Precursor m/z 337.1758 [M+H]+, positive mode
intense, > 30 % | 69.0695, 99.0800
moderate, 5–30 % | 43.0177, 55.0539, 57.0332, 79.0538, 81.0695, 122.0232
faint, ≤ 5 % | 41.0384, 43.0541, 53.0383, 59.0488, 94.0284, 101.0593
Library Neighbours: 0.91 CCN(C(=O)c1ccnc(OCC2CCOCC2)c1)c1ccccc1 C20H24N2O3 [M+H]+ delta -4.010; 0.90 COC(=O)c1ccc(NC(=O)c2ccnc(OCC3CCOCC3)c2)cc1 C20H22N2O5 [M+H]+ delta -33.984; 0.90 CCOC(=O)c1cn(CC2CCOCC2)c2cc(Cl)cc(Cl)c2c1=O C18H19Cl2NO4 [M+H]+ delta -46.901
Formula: C17H24N2O5
Groups: ester; amide; methoxy; pyridine
Smiles: COC(=O)CCCNC(=O)c1ccc(OCC2CCOCC2)nc1
Instrument: Orbitrap ID-X
Collision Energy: NCE 60%
